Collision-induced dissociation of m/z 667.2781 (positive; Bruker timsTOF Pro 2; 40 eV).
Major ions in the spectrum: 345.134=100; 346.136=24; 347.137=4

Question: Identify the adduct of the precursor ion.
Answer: [2M+Na]+
Question: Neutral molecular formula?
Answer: C15H19FN4O3
